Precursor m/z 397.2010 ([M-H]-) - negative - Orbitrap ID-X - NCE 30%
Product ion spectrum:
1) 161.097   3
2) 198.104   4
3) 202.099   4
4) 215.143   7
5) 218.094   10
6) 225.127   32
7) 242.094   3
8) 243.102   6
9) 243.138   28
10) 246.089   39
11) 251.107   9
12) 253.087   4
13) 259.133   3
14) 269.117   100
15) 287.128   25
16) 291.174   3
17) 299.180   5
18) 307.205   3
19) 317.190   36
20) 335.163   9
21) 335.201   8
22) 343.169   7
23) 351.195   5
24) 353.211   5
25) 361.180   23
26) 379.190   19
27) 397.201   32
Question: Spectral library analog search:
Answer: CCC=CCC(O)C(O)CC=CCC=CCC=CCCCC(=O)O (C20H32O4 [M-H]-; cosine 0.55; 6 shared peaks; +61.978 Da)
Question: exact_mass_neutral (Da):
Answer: 398.2093
Question: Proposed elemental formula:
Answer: C24H30O5
Question: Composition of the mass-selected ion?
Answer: C24H29O5-
Question: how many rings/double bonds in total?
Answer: 10
Question: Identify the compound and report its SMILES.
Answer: CC#CCC(C)C(O)C=CC1C(O)CC2Oc3c(CCCC(=O)O)cccc3C21
Question: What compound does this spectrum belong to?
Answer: beraprost
